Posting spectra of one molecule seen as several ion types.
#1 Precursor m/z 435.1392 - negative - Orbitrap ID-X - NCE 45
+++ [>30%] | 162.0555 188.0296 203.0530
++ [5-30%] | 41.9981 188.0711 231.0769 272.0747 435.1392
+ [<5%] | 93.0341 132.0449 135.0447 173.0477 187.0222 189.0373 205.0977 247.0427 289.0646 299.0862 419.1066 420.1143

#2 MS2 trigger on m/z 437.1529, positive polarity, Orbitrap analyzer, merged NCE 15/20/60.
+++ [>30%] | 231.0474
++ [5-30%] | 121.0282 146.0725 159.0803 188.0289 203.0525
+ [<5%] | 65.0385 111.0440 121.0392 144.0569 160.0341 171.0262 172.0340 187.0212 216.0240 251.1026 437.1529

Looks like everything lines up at 436.1465 from 435.1392 as [M-H]-; 436.1456 from 437.1529 as [M+H]+ neutral.
- Predicted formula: C24H24N2O4S
- Fragment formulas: from the [M+H]+ precursor, 231.0474 C13H11O2S+, 203.0525 C12H11OS+, 159.0803 C11H11O+, 146.0725 C10H10O+, 121.0282 C7H5O2+
- Canonical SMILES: COc1ccc(-c2cc(C(=O)N3CCN(C(=O)c4cccc(O)c4)CC3)sc2C)cc1
